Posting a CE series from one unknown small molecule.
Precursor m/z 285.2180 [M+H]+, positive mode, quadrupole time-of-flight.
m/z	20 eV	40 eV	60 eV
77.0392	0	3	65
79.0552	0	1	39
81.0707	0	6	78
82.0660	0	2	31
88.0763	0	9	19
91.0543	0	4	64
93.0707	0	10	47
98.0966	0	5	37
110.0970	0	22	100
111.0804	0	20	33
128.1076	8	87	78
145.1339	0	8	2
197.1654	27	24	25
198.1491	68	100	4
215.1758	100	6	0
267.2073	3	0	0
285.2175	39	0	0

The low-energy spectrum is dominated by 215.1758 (C11H23N2O2+), the high-energy spectrum by 110.0970 (C7H12N+).
- Which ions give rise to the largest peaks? 215.1758 C11H23N2O2+, 198.1491 C11H20NO2+, 197.1654 C11H21N2O+, 128.1076 C7H14NO+, 111.0804 C7H11O+, 110.0970 C7H12N+, 98.0966 C6H12N+, 93.0707 C7H9+
- Provide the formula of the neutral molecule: C15H28N2O3
- What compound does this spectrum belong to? N-{[4-(butanamidomethyl)oxan-4-yl]methyl}butanamide
- SMILES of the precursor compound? CCCC(=O)NCC1(CNC(=O)CCC)CCOCC1
